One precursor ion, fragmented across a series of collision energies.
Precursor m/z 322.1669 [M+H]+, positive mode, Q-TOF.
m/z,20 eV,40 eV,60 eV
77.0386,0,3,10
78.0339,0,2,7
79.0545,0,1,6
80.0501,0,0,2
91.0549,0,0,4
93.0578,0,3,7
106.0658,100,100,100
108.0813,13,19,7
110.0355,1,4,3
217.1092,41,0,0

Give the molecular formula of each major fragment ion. 217.1092 C11H13N4O+; 108.0813 C7H10N+; 106.0658 C7H8N+
Molecular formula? C18H19N5O
Resolved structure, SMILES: Cc1ccc(NC(=O)Nc2ccn(CCc3ccncc3)n2)cc1
